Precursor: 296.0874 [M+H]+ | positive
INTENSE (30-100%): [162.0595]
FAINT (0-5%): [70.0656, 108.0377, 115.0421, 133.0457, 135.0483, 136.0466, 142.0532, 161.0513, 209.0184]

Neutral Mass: 295.0791
Formula: C13H14FN3O2S
Precursor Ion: C13H15FN3O2S+
Fragments: 161.0513 C9H6FN2+
Name: 3-fluoro-N-(1-methylcyclopropyl)-4-(1H-pyrazol-1-yl)benzene-1-sulfonamide
Smiles: CC1(NS(=O)(=O)c2ccc(-n3cccn3)c(F)c2)CC1
Instrument: Bruker timsTOF Pro 2
Collision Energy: 40 eV
